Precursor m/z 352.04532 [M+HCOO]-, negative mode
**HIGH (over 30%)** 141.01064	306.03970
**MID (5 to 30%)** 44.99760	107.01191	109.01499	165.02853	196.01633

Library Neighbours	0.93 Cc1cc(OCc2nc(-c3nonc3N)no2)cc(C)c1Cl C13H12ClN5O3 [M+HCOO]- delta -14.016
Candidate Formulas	C12H10ClN5O3 (-0.3 ppm), C10H12ClF2N5S (+0.4 ppm), C9H13N3O7S (-1.0 ppm); 35 CHNOPSFCl formulas within 5 ppm
Formula	C12H10ClN5O3
Name	4-{5-[(4-chloro-2-methylphenoxy)methyl]-1,2,4-oxadiazol-3-yl}-1,2,5-oxadiazol-3-amine
Smiles	Cc1cc(Cl)ccc1OCc1nc(-c2nonc2N)no1
Instrument	Orbitrap ID-X
Collision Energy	NCE 15
